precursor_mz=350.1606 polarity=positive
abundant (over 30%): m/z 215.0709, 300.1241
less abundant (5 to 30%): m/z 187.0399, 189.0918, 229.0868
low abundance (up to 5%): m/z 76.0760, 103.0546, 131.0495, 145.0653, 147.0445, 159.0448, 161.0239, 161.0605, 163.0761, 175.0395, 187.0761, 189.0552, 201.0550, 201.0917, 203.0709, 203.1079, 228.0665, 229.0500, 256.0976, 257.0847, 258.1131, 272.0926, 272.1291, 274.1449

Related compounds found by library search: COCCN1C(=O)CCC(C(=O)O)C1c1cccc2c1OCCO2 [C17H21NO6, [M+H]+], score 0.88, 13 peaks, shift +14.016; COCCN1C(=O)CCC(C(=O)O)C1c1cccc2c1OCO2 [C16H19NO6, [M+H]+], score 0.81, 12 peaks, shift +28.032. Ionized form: [M+H]+. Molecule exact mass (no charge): 349.1525. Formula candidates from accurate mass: C9H25FN5O6P (+1.9 ppm), C18H23NO6 (+2.3 ppm), C13H24ClF4N3O (-3.1 ppm); 53 CHNOPSFCl formulas within 10 ppm. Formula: C18H23NO6. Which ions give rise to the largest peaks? 300.1241 C17H18NO4+; 229.0868 C14H13O3+; 215.0709 C13H11O3+; 189.0918 C12H13O2+; 187.0399 C11H7O3+. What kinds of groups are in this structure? carboxylic acid, lactam, methoxy, benzene ring. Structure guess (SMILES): COCCN1C(=O)CCC(C(=O)O)C1c1cccc2c1OCCCO2. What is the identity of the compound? 2-(3,4-dihydro-2H-1,5-benzodioxepin-6-yl)-1-(2-methoxyethyl)-6-oxopiperidine-3-carboxylic acid. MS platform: Bruker timsTOF Pro 2. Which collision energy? 40 eV. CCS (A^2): 176.9.
